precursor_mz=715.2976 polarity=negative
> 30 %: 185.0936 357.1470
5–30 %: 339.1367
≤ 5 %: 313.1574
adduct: [2M-H]-
neutral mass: 358.1529
formula: C19H22N2O5
precursor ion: C38H43N4O10-
fragments: 357.1470 C19H21N2O5-, 339.1367 C19H19N2O4-, 185.0936 C8H13N2O3-
name: (2S,5S)-1-[2-(6-methyl-1-benzofuran-3-yl)acetyl]-5-(methylcarbamoyl)piperidine-2-carboxylic acid
smiles: CNC(=O)C1CCC(C(=O)O)N(C(=O)Cc2coc3cc(C)ccc23)C1
instrument: Bruker timsTOF Pro 2
collision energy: 40 eV
ccs: 269.4
